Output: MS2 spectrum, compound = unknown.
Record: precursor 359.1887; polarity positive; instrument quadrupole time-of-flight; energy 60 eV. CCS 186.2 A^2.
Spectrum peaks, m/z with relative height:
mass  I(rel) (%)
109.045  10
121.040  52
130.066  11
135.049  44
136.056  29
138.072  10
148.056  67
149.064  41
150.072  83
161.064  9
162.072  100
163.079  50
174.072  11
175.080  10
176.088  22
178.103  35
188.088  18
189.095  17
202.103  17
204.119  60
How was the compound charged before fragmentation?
[M+H]+
Which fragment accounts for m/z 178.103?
C11H13FN+
Which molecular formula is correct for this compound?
C19H23FN4O2
Functional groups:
alcohol; aniline nitrogen; urea; benzene ring; pyridine; piperidine; aryl fluoride
What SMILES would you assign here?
CC(NC(=O)Nc1cccnc1)c1cc(F)ccc1N1CCC(O)CC1
